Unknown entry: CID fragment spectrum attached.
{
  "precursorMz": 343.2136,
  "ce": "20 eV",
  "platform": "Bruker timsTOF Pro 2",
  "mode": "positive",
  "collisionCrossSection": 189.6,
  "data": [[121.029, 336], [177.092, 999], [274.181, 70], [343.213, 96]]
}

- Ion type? [M+H]+
- Monoisotopic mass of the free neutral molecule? 342.2056
- Precursor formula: C19H27N4O2+
- Peak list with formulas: 274.181 C17H24NO2+, 177.092 C11H13O2+, 121.029 C7H5O2+
- Any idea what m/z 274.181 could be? C17H24NO2+
- Neutral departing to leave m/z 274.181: C2H3N3
- Which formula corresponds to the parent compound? C19H26N4O2
- IHD? 9
- Substructure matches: amide, benzene ring, piperidine
- Structure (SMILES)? c1(OC(C)CC)ccc(C(=O)N2CCCC(Cn3ccnn3)C2)cc1
